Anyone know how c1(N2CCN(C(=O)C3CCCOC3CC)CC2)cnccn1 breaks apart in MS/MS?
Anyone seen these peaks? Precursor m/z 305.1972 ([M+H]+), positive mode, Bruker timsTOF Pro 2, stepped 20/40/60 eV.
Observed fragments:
mass <- c(95.0863, 113.0968, 122.0721, 141.0918, 148.0878, 165.1143, 191.0935, 305.1976)
int <- c(13, 27, 27, 10, 8, 100, 10, 85)
